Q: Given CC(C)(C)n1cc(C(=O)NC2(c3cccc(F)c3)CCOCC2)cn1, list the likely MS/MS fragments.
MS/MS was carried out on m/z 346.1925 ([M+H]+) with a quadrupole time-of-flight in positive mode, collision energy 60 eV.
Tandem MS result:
95.025 (100)
103.055 (7)
109.046 (65) C7H6F+
112.051 (23)
121.045 (13) C8H6F+
123.061 (6) C8H8F+
129.070 (5) C10H9+
133.046 (4) C9H6F+
134.053 (8) C9H7F+
135.061 (8) C9H8F+
146.053 (15) C10H7F+
149.077 (13) C10H10F+
